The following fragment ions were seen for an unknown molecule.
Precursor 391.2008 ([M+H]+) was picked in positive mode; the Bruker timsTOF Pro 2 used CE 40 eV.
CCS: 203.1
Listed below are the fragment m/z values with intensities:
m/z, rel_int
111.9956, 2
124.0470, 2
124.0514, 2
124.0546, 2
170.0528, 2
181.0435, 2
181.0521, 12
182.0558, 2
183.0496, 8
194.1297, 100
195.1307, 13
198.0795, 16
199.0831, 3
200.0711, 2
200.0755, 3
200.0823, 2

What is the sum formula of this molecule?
C19H27ClN6O
Structural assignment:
C1CC(NC(=O)Nc2cc(CCC(C)C)nn2C)CN1c1ncccc1Cl
